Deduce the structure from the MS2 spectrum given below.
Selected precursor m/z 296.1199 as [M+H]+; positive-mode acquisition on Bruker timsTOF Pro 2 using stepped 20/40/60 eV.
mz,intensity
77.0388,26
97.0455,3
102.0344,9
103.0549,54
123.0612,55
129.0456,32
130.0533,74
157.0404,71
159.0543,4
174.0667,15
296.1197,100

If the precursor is [M+H]+, then M = 296.1199 - 1.0073 = 295.1126 Da.
Mass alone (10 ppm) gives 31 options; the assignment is C17H14FN3O, error +1.8 ppm, RDBE 12.
Interpreting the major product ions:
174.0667 C9H8N3O+, loss of C8H7F
159.0543 C9H7N2O+, loss of C8H8FN
157.0404 C9H5N2O+, loss of C8H10FN
123.0612 C8H8F+, loss of C9H7N3O
77.0388 C6H5+, loss of C11H10FN3O; phenyl
This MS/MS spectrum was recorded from O=C(NCCc1ccc(F)cc1)c1ccc2nccnc2c1, which has the formula C17H14FN3O.
